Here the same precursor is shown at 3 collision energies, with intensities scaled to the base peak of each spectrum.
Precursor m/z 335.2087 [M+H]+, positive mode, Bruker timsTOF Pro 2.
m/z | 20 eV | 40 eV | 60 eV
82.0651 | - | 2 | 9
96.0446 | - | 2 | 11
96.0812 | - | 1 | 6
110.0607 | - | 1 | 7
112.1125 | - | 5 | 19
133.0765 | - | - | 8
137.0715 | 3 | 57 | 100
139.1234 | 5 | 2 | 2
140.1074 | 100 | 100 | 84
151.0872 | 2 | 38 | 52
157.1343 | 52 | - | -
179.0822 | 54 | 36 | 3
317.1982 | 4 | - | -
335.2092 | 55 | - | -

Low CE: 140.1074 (C8H14NO+) most intense. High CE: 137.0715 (C7H9N2O+) most intense.
Which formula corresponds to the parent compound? C17H26N4O3
Proposed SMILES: Cc1nc(C)c(CCC(=O)NCC(C)N2CCCCC2=O)c(=O)[nH]1
